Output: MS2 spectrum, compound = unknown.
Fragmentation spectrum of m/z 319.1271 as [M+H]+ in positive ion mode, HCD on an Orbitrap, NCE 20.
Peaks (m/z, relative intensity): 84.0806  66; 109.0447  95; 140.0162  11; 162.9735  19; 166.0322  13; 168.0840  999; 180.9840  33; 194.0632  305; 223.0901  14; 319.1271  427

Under [M+H]+, neutral M equals 319.1271 - 1.0073 = 318.1198 Da.
Taking C17H19FN2OS from the 26 candidates at 5 ppm (-1.2 ppm error, RDBE 9).
Assigned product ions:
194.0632 C10H12NOS+, loss of C7H8FN
168.0840 C9H14NS+, loss of C8H6FNO
109.0447 C7H6F+, loss of C10H14N2OS; fluorobenzyl
84.0806 C5H10N+, loss of C12H10FNOS; tetrahydropyridinium (piperidine type)
For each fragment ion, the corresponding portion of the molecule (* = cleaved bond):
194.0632 *C(=O)N1CCC(c2cccs2)CC1
168.0840 *N1CCC(c2cccs2)CC1
109.0447 *Cc1ccc(F)cc1
84.0806 *C1CCN(*)CC1
Final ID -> Fc1ccc(CNC(=O)N2CCC(c3cccs3)CC2)cc1 | C17H19FN2OS
